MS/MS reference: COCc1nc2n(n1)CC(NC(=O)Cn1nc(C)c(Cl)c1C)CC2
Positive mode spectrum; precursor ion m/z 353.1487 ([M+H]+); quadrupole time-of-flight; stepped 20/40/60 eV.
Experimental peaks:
# large
134.0716 / 321.1234 / 353.1495
# medium
143.0374 / 179.0935
# small
80.0503 / 136.0874 / 186.0436
Ion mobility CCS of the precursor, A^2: 182.0
